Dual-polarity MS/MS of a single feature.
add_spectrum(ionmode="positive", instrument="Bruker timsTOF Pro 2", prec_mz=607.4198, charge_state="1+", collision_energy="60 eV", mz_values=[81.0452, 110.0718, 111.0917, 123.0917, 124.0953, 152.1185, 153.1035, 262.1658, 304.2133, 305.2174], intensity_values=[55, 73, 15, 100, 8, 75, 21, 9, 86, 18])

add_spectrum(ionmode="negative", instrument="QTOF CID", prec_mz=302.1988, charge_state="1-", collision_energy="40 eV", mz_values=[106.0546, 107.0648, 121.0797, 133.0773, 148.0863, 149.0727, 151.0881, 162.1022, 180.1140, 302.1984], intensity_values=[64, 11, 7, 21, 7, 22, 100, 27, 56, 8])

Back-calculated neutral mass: 303.2063 from 607.4198 as [2M+H]+; 303.2061 from 302.1988 as [M-H]-.
Q: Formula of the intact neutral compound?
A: C16H25N5O
Q: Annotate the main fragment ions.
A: from the [2M+H]+ precursor, 304.2133 C16H26N5O+; 152.1185 C8H14N3+; 123.0917 C7H11N2+; 110.0718 C5H8N3+; 81.0452 C4H5N2+
Q: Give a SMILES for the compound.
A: CC(C)n1cncc1CNCC1CCCOC1c1cn[nH]c1
Q: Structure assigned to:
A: {[1-(propan-2-yl)-1H-imidazol-5-yl]methyl}({[(2R,3S)-2-(1H-pyrazol-4-yl)oxan-3-yl]methyl})amine
